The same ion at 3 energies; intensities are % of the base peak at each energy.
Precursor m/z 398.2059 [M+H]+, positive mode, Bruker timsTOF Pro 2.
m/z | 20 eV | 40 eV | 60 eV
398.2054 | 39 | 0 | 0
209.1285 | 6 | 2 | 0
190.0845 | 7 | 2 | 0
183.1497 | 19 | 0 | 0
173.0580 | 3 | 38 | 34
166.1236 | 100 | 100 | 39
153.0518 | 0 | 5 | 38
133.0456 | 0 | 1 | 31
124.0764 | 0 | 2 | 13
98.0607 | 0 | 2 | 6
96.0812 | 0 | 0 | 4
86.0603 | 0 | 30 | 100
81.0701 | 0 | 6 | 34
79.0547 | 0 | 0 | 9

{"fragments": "183.1497 C10H19N2O+, 173.0580 C9H8F3+, 86.0603 C4H8NO+, 81.0701 C6H9+", "formula": "C20H26F3N3O2", "smiles": "O=C(NCc1ccccc1CC(F)(F)F)NC1CCCC(N2CCCC2=O)C1"}
